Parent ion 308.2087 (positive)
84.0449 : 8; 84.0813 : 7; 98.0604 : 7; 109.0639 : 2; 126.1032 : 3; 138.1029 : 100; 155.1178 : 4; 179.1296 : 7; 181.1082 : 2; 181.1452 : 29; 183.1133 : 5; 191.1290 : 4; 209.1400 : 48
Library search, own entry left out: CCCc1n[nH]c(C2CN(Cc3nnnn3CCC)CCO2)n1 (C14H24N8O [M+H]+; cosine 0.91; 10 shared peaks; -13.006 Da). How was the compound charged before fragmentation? [M+H]+. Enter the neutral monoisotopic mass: 307.2008. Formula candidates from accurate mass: C12H26FN5O3 (-1.8 ppm), C15H25N5O2 (+1.9 ppm), C14H29NO6 (+6.3 ppm), C12H29N5O2S (-9.0 ppm); 10 CHNOPSFCl formulas within 10 ppm. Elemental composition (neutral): C15H25N5O2. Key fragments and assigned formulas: 209.1400 C10H17N4O+; 181.1452 C9H17N4+; 179.1296 C9H15N4+; 138.1029 C7H12N3+; 84.0449 C4H6NO+. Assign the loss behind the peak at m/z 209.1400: C5H9NO. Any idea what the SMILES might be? CCCc1n[nH]c(C2CN(CC(=O)N3CCCC3)CCO2)n1. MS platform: Bruker timsTOF Pro 2. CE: 40 eV. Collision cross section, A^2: 174.8.
